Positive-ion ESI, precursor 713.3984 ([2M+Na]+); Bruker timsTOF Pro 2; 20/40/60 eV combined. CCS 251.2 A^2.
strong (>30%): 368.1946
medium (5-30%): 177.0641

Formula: C19H27N3O3
Fragments: 368.1946 C19H27N3NaO3+; 177.0641 C7H10N2NaO2+
Smiles: O=C1NCCCCC1NC(=O)N1CCC(OCc2ccccc2)CC1
